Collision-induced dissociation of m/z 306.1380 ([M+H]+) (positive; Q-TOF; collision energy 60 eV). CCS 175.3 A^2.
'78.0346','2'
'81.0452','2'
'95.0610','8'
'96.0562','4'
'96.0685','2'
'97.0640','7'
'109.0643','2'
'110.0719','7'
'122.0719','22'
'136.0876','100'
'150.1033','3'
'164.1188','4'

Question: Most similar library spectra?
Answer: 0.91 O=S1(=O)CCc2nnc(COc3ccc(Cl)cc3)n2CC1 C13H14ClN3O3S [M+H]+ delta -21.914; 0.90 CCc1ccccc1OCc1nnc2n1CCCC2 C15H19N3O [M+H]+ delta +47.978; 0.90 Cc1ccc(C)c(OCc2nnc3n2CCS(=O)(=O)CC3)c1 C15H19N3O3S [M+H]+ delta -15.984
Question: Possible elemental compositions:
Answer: C13H23NO5S (+3.4 ppm), C16H20ClN3O (+4.0 ppm), C11H20FN5O2S (-4.8 ppm), C11H20ClF4N3 (+8.3 ppm); 27 CHNOPSFCl formulas within 10 ppm
Question: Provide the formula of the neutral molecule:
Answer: C16H20ClN3O
Question: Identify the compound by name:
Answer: 3-[3-(4-chloro-2-methylphenoxy)propyl]-5H,6H,7H,8H-[1,2,4]triazolo[4,3-a]pyridine
Question: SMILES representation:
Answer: Cc1cc(Cl)ccc1OCCCc1nnc2n1CCCC2
